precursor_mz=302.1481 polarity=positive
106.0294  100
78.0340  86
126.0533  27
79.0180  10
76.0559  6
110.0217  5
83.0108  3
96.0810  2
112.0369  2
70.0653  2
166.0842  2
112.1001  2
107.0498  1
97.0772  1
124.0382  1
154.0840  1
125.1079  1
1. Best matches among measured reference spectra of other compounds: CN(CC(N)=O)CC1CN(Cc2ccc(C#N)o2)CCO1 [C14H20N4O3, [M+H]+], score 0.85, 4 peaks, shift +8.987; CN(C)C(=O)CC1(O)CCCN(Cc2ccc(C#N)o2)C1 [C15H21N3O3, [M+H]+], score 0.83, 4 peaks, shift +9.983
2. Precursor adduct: [M+H]+
3. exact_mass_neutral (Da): 301.1402
4. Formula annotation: C14H18F3N3O
5. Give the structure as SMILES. CC1(C)CN(CC(F)(F)F)CCN1Cc1ccc(C#N)o1
6. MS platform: Bruker timsTOF Pro 2
7. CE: 60 eV
8. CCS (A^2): 168.7
